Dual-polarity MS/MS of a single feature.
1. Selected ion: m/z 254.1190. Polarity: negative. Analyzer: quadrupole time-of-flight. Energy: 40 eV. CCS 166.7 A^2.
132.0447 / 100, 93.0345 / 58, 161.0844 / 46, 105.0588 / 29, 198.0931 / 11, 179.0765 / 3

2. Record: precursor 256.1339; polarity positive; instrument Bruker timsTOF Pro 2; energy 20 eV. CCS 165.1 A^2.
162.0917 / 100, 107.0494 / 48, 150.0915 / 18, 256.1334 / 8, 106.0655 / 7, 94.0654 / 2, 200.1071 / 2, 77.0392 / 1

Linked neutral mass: 255.1263 from 254.1190 as [M-H]-, 255.1266 from 256.1339 as [M+H]+
What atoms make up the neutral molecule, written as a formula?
C16H17NO2
Main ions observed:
from the [M-H]- precursor, 198.0931 C13H12NO-; 161.0844 C10H11NO-; 132.0447 C8H6NO-; 105.0588 C7H7N-; 93.0345 C6H5O-
Please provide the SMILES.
c1ccc(COc2ccccc2)cc1NC(=O)CC
